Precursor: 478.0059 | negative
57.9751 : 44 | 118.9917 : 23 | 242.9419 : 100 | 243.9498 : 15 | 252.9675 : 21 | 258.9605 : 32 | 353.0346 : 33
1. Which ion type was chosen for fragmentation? [M+Cl]-
2. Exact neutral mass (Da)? 443.0374
3. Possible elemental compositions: C18H19ClNO6PS (+1.3 ppm), C19H9N9OS2 (-1.5 ppm), C20H15Cl2N5OS (-2.1 ppm), C12H13Cl2F6N5O2 (+3.3 ppm), C23H16ClF2NS2 (-3.6 ppm); 164 CHNOPSFCl formulas within 5 ppm
4. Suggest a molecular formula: C20H15Cl2N5OS
5. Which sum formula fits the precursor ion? C20H15Cl3N5OS-
6. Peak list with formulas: 57.9751 CNS-
7. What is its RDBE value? 15
8. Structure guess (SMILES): Nn1c(SCC(=O)Nc2ccc3ccccc3c2)nnc1-c1ccc(Cl)c(Cl)c1
9. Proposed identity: 2-{[4-amino-5-(3,4-dichlorophenyl)-4H-1,2,4-triazol-3-yl]sulfanyl}-N-(naphthalen-2-yl)acetamide
10. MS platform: Orbitrap ID-X
11. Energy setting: NCE 60
